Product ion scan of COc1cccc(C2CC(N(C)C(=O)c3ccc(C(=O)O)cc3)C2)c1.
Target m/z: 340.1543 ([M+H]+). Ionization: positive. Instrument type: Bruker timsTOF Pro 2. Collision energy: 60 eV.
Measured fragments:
91.0549 = 100 | 131.0496 = 72 | 121.0656 = 71 | 128.0627 = 60 | 146.0727 = 56
103.0551 = 44 | 77.0394 = 26 | 127.0547 = 23 | 145.0658 = 20 | 105.0709 = 17
115.0550 = 14 | 117.0698 = 13
